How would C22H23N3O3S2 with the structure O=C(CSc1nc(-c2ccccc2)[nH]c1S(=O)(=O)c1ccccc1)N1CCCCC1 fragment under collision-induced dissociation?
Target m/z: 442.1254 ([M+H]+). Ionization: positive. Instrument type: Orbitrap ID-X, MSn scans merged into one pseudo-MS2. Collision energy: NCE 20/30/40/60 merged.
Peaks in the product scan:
162.0371 100
357.0359 74 C17H13N2O3S2+
216.0353 68 C11H8N2OS+
86.0959 59 C5H12N+
442.1252 54 C22H24N3O3S2+
144.0680 43 C9H8N2+
104.0493 39
91.0541 39
126.0911 34 C7H12NO+
125.0054 28 C6H5OS+
188.0403 21
105.0333 16
56.0495 16 C3H6N+
97.0105 14 C5H5S+
135.0262 13
84.0806 13 C5H10N+
